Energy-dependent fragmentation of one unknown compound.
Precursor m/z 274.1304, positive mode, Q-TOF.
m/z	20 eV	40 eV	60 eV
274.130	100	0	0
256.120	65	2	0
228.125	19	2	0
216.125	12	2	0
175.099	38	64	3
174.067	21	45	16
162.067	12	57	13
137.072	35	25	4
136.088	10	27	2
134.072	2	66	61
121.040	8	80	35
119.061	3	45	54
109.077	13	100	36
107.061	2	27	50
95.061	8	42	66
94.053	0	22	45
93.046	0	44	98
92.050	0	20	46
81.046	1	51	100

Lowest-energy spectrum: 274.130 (C13H16N5O2+) on top. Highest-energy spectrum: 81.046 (C4H5N2+) on top.
{"adduct": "[M+H]+", "fragments": "256.120 C13H14N5O+; 228.125 C12H14N5+; 216.125 C11H14N5+; 174.067 C9H8N3O+; 162.067 C8H8N3O+; 137.072 C7H9N2O+; 136.088 C7H10N3+; 134.072 C7H8N3+", "formula": "C13H15N5O2", "smiles": "Cc1nnccc1C(=O)NC1CCOC1c1ccn[nH]1"}
